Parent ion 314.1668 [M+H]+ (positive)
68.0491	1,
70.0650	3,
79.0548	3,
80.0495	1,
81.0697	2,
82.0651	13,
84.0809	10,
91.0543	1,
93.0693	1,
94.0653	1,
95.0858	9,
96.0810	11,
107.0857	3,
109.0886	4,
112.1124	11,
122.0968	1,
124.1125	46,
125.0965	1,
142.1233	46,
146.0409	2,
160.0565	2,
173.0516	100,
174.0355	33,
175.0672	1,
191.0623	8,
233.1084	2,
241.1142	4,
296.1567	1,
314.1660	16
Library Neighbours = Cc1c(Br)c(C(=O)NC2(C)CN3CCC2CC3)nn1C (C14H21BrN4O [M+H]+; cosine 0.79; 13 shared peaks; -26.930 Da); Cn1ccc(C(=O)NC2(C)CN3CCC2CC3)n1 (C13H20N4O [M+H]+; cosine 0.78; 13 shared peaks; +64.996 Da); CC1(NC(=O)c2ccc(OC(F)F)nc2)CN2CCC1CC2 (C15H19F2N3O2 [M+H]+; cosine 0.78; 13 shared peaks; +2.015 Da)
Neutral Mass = 313.1590
Formula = C18H20FN3O
Fragments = 174.0355 C10H5FNO+, 173.0516 C10H6FN2+, 124.1125 C8H14N+, 112.1124 C7H14N+, 96.0810 C6H10N+, 95.0858 C7H11+, 84.0809 C5H10N+, 82.0651 C5H8N+
Smiles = CC1(NC(=O)c2cc(F)cc3cccnc23)CN2CCC1CC2
Instrument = Bruker timsTOF Pro 2
Collision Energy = 40 eV
Ccs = 175.0
